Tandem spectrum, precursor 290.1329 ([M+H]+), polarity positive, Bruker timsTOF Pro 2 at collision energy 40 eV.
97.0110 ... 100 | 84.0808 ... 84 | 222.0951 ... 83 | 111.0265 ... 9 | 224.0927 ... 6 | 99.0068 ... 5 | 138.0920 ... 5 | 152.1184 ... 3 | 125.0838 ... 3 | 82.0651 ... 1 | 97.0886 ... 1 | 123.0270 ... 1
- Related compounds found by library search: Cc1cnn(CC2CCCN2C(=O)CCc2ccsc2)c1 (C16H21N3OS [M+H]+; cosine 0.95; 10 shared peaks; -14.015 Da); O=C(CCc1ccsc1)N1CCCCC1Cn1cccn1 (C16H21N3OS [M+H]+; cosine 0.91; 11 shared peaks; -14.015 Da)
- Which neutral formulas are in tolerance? C11H22ClF2NO3 (0.0 ppm), C15H19N3OS (+2.6 ppm), C20H16FN (-3.6 ppm); 26 CHNOPSFCl formulas within 10 ppm
- Neutral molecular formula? C15H19N3OS
- Please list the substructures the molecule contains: amide, pyrrolidine, thiophene, pyrazole
- Connectivity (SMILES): O=C(CCc1ccsc1)N1CCCC1Cn1cccn1
